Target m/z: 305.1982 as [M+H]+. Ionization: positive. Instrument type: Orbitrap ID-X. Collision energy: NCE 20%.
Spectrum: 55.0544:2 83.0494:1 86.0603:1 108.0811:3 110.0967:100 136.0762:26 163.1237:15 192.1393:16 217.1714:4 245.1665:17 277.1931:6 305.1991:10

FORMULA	C16H24N4O2
SMILES	COCc1cn(C2CC3CCC(C2)N3C(=O)C2CCC2)nn1
